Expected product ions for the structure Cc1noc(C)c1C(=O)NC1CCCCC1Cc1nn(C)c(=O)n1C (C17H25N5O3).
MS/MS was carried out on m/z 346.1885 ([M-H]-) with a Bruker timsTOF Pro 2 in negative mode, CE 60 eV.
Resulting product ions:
major, > 30 %: 96.046 [C5H6NO-] 123.020 [C5H3N2O2-] | moderate, 5–30 %: 66.000 69.035 [C4H5O-] 81.022 94.031 [C5H4NO-] 111.044 126.067 [C5H8N3O-] 138.043 148.052 [C7H6N3O-] 150.068 [C7H8N3O-] 151.049 191.082 [C10H11N2O2-] | minor, ≤ 5 %: 82.031 [C4H4NO-] 95.026 [C4H3N2O-] 97.041 [C4H5N2O-] 135.058 [C7H7N2O-] 208.132
Ion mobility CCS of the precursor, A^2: 186.5
